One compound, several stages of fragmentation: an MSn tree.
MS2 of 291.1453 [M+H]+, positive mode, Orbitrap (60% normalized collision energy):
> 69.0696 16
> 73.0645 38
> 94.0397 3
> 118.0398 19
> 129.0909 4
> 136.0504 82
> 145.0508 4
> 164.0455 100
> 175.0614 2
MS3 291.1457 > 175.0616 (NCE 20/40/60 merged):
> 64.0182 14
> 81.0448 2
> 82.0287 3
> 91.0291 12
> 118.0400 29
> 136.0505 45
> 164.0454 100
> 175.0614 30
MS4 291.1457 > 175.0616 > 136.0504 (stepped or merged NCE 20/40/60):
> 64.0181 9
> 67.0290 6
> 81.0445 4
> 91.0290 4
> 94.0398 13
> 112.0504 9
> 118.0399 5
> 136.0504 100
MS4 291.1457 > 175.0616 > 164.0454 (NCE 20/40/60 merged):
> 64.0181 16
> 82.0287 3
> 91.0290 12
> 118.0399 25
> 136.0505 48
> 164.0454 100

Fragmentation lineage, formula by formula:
C14H19N4O3+ -(C6H12O2)-> C8H7N4O+ -(C2HN)-> C6H6N3O+
Question: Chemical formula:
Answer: C14H18N4O3
Question: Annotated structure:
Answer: COC(=O)C(C)(C)CCNC(=O)c1ccnc2nc[nH]c12
